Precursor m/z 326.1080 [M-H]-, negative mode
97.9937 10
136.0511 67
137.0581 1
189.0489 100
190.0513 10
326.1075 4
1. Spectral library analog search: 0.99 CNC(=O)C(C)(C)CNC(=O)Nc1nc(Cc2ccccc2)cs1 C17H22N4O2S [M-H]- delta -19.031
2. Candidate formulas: C16H17N5OS (-0.3 ppm), C11H21NO10 (-3.9 ppm), C17H18N3O2P (+4.9 ppm), C10H22ClN5O3S (+6.4 ppm); 46 CHNOPSFCl formulas within 10 ppm
3. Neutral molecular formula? C16H17N5OS
4. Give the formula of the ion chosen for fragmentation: C16H16N5OS-
5. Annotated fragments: 189.0489 C10H9N2S-; 136.0511 C6H6N3O-; 97.9937 C3H2N2S-
6. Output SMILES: N(C(=O)Nc1c(C)n[nH]c1C)c1ncc(Cc2ccccc2)s1
7. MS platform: Bruker timsTOF Pro 2
8. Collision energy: 20 eV
9. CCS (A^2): 212.1
